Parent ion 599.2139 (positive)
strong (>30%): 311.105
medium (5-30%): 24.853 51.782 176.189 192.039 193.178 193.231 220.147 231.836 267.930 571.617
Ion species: [2M+Na]+. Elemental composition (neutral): C15H16N2O4. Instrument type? Bruker timsTOF Pro 2. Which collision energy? 40 eV.
